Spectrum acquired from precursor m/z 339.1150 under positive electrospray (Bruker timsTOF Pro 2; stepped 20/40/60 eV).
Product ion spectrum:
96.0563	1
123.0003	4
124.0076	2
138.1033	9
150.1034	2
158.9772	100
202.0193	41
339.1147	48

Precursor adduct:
[M+H]+
Which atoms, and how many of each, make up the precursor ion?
C16H21Cl2N4+
Give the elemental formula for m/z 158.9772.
C7H5Cl2+
What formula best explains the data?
C16H20Cl2N4
Index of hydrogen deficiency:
8
What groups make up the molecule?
tertiary amine; benzene ring; aryl chloride
Q: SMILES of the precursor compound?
CN(Cc1cc(Cl)cc(Cl)c1)Cc1nnc2n1CCCCC2
